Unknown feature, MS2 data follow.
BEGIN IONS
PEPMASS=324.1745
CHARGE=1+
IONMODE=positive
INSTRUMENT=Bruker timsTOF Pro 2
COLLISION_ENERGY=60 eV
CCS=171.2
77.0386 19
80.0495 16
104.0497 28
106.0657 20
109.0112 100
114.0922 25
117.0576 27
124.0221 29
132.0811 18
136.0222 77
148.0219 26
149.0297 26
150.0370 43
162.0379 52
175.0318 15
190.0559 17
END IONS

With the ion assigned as [M+H]+, the free molecule has mass 324.1745 - 1.0073 = 323.1672.
Candidates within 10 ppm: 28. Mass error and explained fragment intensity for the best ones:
C16H25N3O2S +1.5 ppm, 100%
C9H22FN9OS +6.2 ppm, 52%
C12H21N9S +9.8 ppm, 95%
Formula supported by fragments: C16H25N3O2S, +1.5 ppm, RDBE 6.
The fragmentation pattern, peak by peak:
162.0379 C9H8NS+, loss of C7H18N2O2
150.0370 C8H8NS+, loss of C8H18N2O2
136.0222 C7H6NS+, loss of C9H20N2O2
124.0221 C6H6NS+, loss of C10H20N2O2
104.0497 C7H6N+, loss of C9H20N2O2S
It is rac-2-(4-{[(1R,2R)-2-ethylcyclopropyl]methyl}piperazin-1-yl)benzene-1-sulfonamide, C16H25N3O2S; SMILES string CCC1CC1CN1CCN(c2ccccc2S(N)(=O)=O)CC1.
